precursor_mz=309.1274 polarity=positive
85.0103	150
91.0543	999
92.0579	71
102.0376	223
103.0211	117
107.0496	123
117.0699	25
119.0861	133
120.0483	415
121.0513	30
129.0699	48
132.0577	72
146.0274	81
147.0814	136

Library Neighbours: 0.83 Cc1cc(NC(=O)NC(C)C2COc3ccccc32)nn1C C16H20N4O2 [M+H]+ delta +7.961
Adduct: [M+H]+
Candidate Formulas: C15H20N2O3S (+2.1 ppm), C14H22ClFO4 (+3.4 ppm), C20H17FO2 (-3.7 ppm), C12H18F2N2O5 (+5.7 ppm), C12H24N2O3S2 (-8.8 ppm); 41 CHNOPSFCl formulas within 10 ppm
Formula: C15H20N2O3S
Name: 3-(1-oxo-1lambda4-thiolan-3-yl)-1-{[2-(prop-2-en-1-yloxy)phenyl]methyl}urea
Smiles: C=CCOc1ccccc1CNC(=O)NC1CCS(=O)C1
Instrument: Bruker timsTOF Pro 2
Collision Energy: 40 eV
Ccs: 169.0
